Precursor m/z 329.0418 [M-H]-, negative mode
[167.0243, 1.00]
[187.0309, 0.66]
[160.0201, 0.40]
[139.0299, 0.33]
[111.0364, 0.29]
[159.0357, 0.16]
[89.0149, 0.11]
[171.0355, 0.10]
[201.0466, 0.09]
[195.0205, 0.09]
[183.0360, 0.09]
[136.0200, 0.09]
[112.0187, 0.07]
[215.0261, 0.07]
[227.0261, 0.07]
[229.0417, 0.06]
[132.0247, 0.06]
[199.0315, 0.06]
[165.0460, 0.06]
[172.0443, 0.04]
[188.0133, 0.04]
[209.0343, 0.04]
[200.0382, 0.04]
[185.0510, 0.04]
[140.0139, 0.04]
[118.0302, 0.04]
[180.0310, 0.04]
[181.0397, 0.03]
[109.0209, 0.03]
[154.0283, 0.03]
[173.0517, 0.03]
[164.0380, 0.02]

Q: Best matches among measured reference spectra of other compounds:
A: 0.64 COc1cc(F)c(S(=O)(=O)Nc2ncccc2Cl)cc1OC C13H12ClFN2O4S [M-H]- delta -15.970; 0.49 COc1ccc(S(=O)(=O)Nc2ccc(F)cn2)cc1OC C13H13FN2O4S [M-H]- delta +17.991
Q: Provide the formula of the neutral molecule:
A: C13H12F2N2O4S
Q: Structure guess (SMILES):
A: COc1cc(F)c(S(=O)(=O)Nc2ccc(F)cn2)cc1OC
Q: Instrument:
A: Bruker timsTOF Pro 2
Q: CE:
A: 60 eV
Q: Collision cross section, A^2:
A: 243.4
